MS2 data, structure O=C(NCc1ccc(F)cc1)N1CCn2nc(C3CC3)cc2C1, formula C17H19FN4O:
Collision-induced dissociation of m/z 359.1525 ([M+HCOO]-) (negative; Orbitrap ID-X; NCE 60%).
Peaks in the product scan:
44.9977 100
107.0608 11 C6H7N2-
120.0686 4 C7H8N2-
160.0873 4 C9H10N3-
162.1028 14 C9H12N3-
